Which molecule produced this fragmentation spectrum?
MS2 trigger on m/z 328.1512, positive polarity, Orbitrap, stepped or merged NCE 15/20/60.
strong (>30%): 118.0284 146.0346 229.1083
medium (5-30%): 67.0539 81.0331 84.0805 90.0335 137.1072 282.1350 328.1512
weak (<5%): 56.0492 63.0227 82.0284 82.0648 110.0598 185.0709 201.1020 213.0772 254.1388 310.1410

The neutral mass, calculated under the [M+H]+ assumption, is 328.1512 - 1.0073 = 327.1439 Da.
Filtering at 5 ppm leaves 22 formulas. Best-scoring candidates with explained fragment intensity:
C15H25N3OS2 +0.1 ppm, 78%
C15H17N7O2 -1.4 ppm, 100%
C12H18FN7O3 -4.9 ppm, 70%
Formula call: C15H17N7O2 | -1.4 ppm | RDBE 11
Given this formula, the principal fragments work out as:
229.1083 C12H13N4O+, loss of C3H5N3O
146.0346 C7H4N3O+, loss of C8H14N4O
90.0335 C6H4N+, loss of C9H14N6O2
84.0805 C5H10N+, loss of C10H8N6O2; tetrahydropyridinium (piperidine type)
81.0331 C5H5O+, loss of C10H13N7O
Give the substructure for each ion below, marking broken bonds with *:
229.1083 *C1CCCN(C(=O)c2ccc3n[nH]nc3c2)C1
146.0346 *C(=O)c1ccc2n[nH]nc2c1
84.0805 *C1CCCN(*)C1
The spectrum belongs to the C15H17N7O2 compound O=C(c1ccc2n[nH]nc2c1)N1CCCC(n2cc(CO)nn2)C1.
